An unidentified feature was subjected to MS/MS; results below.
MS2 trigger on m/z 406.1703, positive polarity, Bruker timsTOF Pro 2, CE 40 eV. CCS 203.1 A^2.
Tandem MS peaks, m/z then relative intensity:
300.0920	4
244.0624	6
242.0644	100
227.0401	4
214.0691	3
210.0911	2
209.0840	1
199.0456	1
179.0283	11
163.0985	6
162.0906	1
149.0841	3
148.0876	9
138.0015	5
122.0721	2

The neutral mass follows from [M+H]+ as 406.1703 - 1.0073 = 405.1630 Da.
Taking C22H23N5OS from the 117 candidates at 10 ppm (+1.7 ppm error, RDBE 14).
Product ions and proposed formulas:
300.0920 C14H14N5OS+, loss of C8H10
242.0644 C14H12NOS+, loss of C8H12N4
214.0691 C13H12NS+, loss of C9H12N4O
179.0283 C8H7N2OS+, loss of C14H17N3
163.0985 C8H11N4+, loss of C14H13NOS
148.0876 C8H10N3+, loss of C14H14N2OS
138.0015 C6H4NOS+, loss of C16H20N4
Identity: 2-(4-{2-[(2,5-dimethylphenyl)sulfanyl]pyridine-3-carbonyl}piperazin-1-yl)pyrimidine, C22H23N5OS, structure Cc1ccc(C)c(Sc2ncccc2C(=O)N2CCN(c3ncccn3)CC2)c1.
